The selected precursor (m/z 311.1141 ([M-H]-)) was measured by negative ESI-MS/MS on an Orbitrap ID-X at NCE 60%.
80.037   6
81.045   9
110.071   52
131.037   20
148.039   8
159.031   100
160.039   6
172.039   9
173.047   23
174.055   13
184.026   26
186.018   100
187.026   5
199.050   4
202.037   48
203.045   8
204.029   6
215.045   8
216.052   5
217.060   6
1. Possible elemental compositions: C12H21FO8 (-2.1 ppm), C16H16N4O3 (-2.8 ppm), C10H21ClN4O5 (+4.3 ppm); 22 CHNOPSFCl formulas within 5 ppm
2. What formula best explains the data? C16H16N4O3
3. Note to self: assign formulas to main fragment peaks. 202.037 C10H6N2O3-; 184.026 C10H4N2O2-; 174.055 C10H8NO2-; 110.071 C5H8N3-; 81.045 C4H5N2-
4. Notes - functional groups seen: amide, methoxy, benzene ring, pyridine, imidazole
5. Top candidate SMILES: COc1ccc2c(=O)c(C(=O)NCCc3cnc[nH]3)c[nH]c2c1
